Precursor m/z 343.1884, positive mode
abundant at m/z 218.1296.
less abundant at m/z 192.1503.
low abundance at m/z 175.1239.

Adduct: [M+H]+. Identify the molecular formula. C17H22N6O2. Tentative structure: COc1cc(NC(=O)NCC2CCN(c3ccncc3)CC2)ncn1. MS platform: Bruker timsTOF Pro 2. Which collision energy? 40 eV. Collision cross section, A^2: 190.1.
